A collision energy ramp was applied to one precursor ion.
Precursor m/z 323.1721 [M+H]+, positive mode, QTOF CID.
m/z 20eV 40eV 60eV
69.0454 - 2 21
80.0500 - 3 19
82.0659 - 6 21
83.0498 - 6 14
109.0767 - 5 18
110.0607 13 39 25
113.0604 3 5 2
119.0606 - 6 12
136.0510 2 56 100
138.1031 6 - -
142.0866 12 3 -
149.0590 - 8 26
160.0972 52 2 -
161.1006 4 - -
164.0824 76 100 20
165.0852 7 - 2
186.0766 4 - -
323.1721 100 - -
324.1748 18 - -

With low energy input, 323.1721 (C15H23N4O4+) is the prominent product ion; with high energy input, 136.0510 (C6H6N3O+) is.
{"formula": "C15H22N4O4", "smiles": "O=C(Nc1cn(C)nc1C1CC1)N1CCC(COC)(C(=O)O)C1"}
